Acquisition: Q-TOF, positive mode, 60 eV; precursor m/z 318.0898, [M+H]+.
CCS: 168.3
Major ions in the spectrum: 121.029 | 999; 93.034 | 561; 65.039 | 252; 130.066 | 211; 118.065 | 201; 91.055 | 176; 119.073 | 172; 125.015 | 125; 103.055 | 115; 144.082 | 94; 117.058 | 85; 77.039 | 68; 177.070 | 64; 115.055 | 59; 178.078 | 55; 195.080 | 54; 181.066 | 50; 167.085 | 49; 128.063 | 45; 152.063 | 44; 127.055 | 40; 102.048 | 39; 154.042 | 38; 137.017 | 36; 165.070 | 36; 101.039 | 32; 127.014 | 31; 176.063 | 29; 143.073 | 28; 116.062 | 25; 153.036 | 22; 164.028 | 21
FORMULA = C17H16ClNO3
FRAGMENTS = 121.029 C7H5O2+; 93.034 C6H5O+; 65.039 C5H5+
SMILES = O=C(c1ccccc1O)N1CCOC(c2ccccc2Cl)C1
